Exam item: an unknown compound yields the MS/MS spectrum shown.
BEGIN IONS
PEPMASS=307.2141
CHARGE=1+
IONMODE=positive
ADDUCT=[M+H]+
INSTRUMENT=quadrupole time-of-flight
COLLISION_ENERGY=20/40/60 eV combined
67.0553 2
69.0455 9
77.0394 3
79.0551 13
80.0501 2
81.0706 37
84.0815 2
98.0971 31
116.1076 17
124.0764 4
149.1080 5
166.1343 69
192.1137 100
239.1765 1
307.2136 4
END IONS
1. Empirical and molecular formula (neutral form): C16H26N4O2
2. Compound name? 3-(3-methoxycyclopentyl)-1-[2-(1H-pyrazol-1-yl)cyclohexyl]urea
3. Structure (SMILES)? COC1CCC(NC(=O)NC2CCCCC2n2cccn2)C1
